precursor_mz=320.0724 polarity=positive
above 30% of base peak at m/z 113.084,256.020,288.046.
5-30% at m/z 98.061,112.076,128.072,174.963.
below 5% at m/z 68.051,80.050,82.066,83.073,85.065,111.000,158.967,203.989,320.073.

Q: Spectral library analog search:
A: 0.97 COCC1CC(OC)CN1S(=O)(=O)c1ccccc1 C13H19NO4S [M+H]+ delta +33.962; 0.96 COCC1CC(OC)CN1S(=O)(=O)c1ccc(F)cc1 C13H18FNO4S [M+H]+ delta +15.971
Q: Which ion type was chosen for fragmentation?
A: [M+H]+
Q: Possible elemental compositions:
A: C14H13F4NOS (-0.9 ppm), C13H18ClNO4S (+1.9 ppm), C15H9N7S (+3.5 ppm), C14H11ClFN5O (+4.7 ppm), C14H16F3NS2 (-7.8 ppm); 73 CHNOPSFCl formulas within 10 ppm
Q: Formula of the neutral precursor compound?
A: C13H18ClNO4S
Q: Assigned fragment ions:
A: 288.046 C12H15ClNO3S+, 256.020 C11H11ClNO2S+, 113.084 C6H11NO+
Q: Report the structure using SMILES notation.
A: COCC1CC(OC)CN1S(=O)(=O)c1cccc(Cl)c1
Q: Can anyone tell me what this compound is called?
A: (2S,4S)-1-(3-chlorobenzenesulfonyl)-4-methoxy-2-(methoxymethyl)pyrrolidine
Q: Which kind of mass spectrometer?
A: Bruker timsTOF Pro 2
Q: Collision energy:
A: 20 eV
Q: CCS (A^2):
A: 162.9
